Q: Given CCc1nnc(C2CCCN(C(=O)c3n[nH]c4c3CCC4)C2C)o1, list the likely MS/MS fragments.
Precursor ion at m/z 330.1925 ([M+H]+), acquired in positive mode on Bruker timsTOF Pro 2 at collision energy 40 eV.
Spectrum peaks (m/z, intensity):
135.056 999 C7H7N2O+
140.119 58 C7H14N3+
153.103 691 C8H13N2O+
179.118 302 C10H15N2O+
196.145 205 C10H18N3O+
Ion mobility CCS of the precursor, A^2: 181.1
